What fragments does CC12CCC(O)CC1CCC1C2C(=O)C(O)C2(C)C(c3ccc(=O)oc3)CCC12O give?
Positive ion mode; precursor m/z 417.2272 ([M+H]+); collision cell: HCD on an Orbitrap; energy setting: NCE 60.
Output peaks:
{"mz": [81.0695, 91.0539, 93.0695, 105.0696, 107.0852, 119.0852, 131.0853, 147.0801, 147.1165, 159.0803, 399.2171, 417.2274],
 "i": [1.00, 0.75, 1.00, 0.93, 0.98, 0.76, 0.82, 0.65, 0.64, 0.69, 0.76, 0.65],
 "ion": ["C6H9+", "C7H7+", "C7H9+", "C8H9+", "C8H11+", "C9H11+", "C10H11+", "C10H11O+", "C11H15+", "C11H11O+", "C24H31O5+", "C24H33O6+"]}
